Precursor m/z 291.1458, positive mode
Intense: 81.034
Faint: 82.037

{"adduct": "[M+H]+", "neutral_mass": "290.1379", "candidate_formulas": "C14H18N4O3 (+2.2 ppm), C9H18F4N4O2 (+6.7 ppm), C14H18F4N2 (-7.2 ppm); 18 CHNOPSFCl formulas within 10 ppm", "formula": "C14H18N4O3", "smiles": "n1nc(C(=O)OC)cn1C1CCN(Cc2ccco2)CC1", "instrument": "Bruker timsTOF Pro 2", "collision_energy": "60 eV", "ccs": "168.5"}
